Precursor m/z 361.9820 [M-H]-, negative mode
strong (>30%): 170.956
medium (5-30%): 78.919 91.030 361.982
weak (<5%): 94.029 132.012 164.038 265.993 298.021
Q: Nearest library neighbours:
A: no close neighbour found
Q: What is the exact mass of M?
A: 362.9888
Q: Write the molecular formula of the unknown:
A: C11H14BrN3O4S
Q: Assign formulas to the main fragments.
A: 170.956 C5H4BrN2-; 91.030 C5H3N2-; 78.919 Br-
Q: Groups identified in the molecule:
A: sulfone; methoxy; urea; pyridine; aryl bromide
Q: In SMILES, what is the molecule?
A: COC1CS(=O)(=O)CC1NC(=O)Nc1ccncc1Br
Q: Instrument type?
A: Bruker timsTOF Pro 2
Q: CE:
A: 20/40/60 eV combined
Q: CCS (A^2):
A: 168.4
